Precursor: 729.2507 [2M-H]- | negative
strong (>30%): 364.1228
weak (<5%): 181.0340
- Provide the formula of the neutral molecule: C18H23NO5S
- In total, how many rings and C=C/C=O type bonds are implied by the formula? 8
- Structure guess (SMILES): O=C(O)C1CCCN(C(=O)CCS(=O)(=O)c2ccc3c(c2)CCC3)C1
- Which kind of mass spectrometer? Bruker timsTOF Pro 2
- Collision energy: 20 eV
- CCS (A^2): 249.5
